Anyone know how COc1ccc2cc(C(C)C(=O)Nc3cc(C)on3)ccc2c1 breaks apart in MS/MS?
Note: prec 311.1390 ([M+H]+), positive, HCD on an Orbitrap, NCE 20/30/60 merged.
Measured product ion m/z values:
Mass | I(rel) | annotation
:--- | :--- | :---
44.049 | 59 | C2H6N+
72.044 | 37 | C3H6NO+
99.055 | 538 | C4H7N2O+
153.070 | 100 | C12H9+
154.077 | 109 | C12H10+
155.085 | 78 | C12H11+
169.065 | 25 | C12H9O+
170.072 | 345 | C12H10O+
185.096 | 999 | C13H13O+
200.107 | 25 | C13H14NO+
311.139 | 292 | C18H19N2O3+
